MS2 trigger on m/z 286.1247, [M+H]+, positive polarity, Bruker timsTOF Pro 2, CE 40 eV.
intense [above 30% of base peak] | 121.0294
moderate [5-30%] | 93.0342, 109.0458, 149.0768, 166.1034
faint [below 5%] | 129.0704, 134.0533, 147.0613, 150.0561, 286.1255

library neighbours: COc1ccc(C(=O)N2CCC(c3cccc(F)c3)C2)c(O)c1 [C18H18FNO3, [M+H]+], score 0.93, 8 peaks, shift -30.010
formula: C17H16FNO2
diagnostic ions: 109.0458 = fluorobenzyl
smiles: O=C(c1ccccc1O)N1CCC(c2cccc(F)c2)C1
name: 2-[3-(3-fluorophenyl)pyrrolidine-1-carbonyl]phenol
